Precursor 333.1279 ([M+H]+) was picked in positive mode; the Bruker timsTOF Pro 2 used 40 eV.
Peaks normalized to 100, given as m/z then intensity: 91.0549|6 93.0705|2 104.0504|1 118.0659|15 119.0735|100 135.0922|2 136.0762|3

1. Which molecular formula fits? C17H20N2O3S
2. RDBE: 9
3. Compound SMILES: O=C(NC(C)c1ccccc1NS(C)(=O)=O)c1cccc(C)c1
